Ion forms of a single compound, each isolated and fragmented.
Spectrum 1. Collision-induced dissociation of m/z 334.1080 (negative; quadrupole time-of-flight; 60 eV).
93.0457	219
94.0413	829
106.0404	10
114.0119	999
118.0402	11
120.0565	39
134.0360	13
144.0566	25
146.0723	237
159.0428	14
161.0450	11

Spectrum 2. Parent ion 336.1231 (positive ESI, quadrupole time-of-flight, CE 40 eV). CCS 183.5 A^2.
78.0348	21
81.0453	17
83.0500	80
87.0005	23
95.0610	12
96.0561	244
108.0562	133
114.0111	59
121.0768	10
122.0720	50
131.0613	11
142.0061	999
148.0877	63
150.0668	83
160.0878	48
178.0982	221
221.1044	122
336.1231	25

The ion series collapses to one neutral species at 335.1153 from 334.1080 as [M-H]-, 335.1158 from 336.1231 as [M+H]+.
{"formula": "C15H18ClN5O2", "fragments": "from the [M-H]- precursor, 146.0723 C8H8N3-; 120.0565 C6H6N3-; 114.0119 C5H5ClN-; 94.0413 C4H4N3-; 93.0457 C5H5N2-", "name": "4-chloro-1-methyl-N-[(3S,4S)-3-[(pyrimidin-4-yl)amino]oxan-4-yl]-1H-pyrrole-2-carboxamide", "smiles": "Cn1cc(Cl)cc1C(=O)NC1CCOCC1Nc1ccncn1"}
